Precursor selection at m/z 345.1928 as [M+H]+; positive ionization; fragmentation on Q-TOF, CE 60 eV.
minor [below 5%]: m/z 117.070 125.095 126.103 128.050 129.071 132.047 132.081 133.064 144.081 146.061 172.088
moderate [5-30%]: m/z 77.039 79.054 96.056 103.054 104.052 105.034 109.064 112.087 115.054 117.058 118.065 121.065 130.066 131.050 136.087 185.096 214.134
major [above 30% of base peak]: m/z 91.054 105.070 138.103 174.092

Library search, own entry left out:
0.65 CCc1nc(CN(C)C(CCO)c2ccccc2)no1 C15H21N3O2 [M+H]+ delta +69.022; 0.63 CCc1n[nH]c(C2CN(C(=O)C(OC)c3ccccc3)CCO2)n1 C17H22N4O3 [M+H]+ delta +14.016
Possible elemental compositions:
C17H32Cl2F2 (+1.8 ppm), C18H24N4O3 (+2.0 ppm), C16H29N2O4P (-2.8 ppm); 43 CHNOPSFCl formulas within 10 ppm
Give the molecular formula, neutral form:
C18H24N4O3
Predicted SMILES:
CCCc1n[nH]c(C2CN(C(=O)C(OC)c3ccccc3)CCO2)n1
